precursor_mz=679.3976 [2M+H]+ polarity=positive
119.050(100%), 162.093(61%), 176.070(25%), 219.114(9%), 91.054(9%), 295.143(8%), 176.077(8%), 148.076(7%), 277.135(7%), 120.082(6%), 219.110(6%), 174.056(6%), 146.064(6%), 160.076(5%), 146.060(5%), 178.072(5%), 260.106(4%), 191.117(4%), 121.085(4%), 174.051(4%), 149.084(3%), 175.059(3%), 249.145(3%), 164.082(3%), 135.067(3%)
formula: C20H25N3O2
fragments: 219.114 C12H15N2O2+, 176.070 C10H10NO2+, 162.093 C10H12NO+, 119.050 C8H7O+, 91.054 C7H7+
diagnostic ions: 91.054 = benzyl/tropylium
smiles: CCc1ccccc1NC(=O)CNC(=O)c1ccc(CN(C)C)cc1
instrument: Bruker timsTOF Pro 2
collision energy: 60 eV
ccs: 261.1
